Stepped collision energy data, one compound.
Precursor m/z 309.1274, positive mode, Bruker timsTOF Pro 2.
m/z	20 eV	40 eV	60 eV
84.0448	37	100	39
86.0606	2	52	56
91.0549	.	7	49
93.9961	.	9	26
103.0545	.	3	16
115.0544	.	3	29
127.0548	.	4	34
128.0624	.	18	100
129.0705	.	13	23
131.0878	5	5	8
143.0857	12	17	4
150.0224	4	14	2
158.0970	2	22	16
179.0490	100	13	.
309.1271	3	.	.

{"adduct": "[M+H]+", "fragments": "158.0970 C11H12N+, 150.0224 C4H8NO3S+, 143.0857 C11H11+, 129.0705 C10H9+, 128.0624 C10H8+, 127.0548 C10H7+, 115.0544 C9H7+, 103.0545 C8H7+", "formula": "C15H20N2O3S", "smiles": "O=S(=O)(N1CC=C(c2ccccc2)CC1)N1CCOCC1", "name": "4-[(4-phenyl-1,2,3,6-tetrahydropyridin-1-yl)sulfonyl]morpholine"}
